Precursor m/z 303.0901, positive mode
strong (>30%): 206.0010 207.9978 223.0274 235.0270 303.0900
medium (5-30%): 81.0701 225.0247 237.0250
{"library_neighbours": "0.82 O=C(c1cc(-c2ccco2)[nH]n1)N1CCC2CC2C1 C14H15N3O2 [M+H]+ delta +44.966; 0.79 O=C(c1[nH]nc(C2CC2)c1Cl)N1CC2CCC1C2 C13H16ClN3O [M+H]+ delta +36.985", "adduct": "[M+H-CH3OH]+", "candidate_formulas": "C8H21ClFN6O3P (+1.5 ppm), C17H19ClN2O3 (+1.9 ppm), C13H23ClF3O2P (+4.2 ppm); 81 CHNOPSFCl formulas within 10 ppm", "formula": "C17H19ClN2O3", "fragments": "235.0270 C11H8ClN2O2+; 223.0274 C10H8ClN2O2+; 206.0010 C10H5ClNO2+; 81.0701 C6H9+", "smiles": "COC1CCCC1CNC(=O)c1ncoc1-c1ccccc1Cl", "instrument": "Bruker timsTOF Pro 2", "collision_energy": "20 eV", "ccs": "160.7"}
